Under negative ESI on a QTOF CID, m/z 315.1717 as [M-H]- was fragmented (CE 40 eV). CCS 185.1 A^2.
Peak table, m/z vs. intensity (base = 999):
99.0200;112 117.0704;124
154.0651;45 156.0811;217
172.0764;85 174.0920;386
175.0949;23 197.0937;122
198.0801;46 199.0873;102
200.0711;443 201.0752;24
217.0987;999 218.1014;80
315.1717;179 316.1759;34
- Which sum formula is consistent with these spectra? C18H24N2O3
- Resolved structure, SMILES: O=C(CNC(=O)c1ccc2c(c1)CCC2)NCC1CCCC1O
